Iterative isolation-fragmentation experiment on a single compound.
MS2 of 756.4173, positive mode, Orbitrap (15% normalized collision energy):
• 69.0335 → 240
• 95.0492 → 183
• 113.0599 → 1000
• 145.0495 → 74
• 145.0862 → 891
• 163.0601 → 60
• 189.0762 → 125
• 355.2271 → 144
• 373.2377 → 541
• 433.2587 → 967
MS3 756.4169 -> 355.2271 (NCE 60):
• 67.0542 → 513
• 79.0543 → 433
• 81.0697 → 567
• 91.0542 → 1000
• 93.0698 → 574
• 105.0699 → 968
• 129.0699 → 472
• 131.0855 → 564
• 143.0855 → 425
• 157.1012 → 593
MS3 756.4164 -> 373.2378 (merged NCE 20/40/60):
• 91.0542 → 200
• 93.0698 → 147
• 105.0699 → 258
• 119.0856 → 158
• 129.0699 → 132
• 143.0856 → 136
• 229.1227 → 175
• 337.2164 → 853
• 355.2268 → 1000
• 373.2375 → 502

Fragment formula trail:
C38H62NO14+ -(C15H31NO11)-> C23H31O3+
C38H62NO14+ -(C15H29NO10)-> C23H33O4+
adduct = [M+NH4]+
formula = C38H58O14
class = Lipids and lipid-like molecules > Steroids and steroid derivatives > Steroid lactones
smiles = COC1CC(OC2CCC3(C)C(CCC4C3CCC3(C)C(C5=CC(=O)OC5)C(OC(C)=O)CC43O)C2)OC(C)C1OC1OC(CO)C(O)C(O)C1O
name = Urechitoxin
